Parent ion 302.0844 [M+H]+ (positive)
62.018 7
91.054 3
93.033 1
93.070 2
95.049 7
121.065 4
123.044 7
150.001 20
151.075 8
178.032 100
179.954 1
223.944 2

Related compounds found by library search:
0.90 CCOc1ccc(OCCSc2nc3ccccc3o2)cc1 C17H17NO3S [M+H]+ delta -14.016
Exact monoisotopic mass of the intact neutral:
301.0773
Possible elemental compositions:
C14H17F2NS2 (+0.3 ppm), C16H15NO3S (-0.5 ppm), C11H16ClN5OS (+2.4 ppm), C9H15N7OS2 (-2.7 ppm), C11H18F3NOS2 (-3.5 ppm); 24 CHNOPSFCl formulas within 5 ppm
From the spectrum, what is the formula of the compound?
C16H15NO3S
Interpreted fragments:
178.032 C9H8NOS+; 151.075 C9H11O2+; 150.001 C7H4NOS+
Structure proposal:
COc1ccccc1OCCSc1nc2ccccc2o1
MS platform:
Orbitrap ID-X
Energy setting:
NCE 30
